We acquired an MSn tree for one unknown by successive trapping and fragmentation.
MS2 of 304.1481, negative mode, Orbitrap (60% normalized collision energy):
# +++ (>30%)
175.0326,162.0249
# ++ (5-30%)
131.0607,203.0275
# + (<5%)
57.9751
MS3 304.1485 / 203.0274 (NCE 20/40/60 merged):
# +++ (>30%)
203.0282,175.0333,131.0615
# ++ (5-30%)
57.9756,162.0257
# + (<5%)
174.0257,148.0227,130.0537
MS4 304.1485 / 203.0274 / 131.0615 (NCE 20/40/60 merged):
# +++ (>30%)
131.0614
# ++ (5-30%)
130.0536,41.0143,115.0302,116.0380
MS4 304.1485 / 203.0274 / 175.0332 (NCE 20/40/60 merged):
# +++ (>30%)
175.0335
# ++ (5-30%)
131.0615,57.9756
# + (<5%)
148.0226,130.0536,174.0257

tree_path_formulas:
C16H22N3OS-, minus C6H15N gives C10H7N2OS-, minus C2OS gives C8H7N2-
C16H22N3OS-, minus C6H15N gives C10H7N2OS-, minus CO gives C9H7N2S-
ADDUCT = [M-H]-
FORMULA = C16H23N3OS
SMILES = Cc1ccc2nc(SCC(=O)N(C(C)C)C(C)C)[nH]c2c1
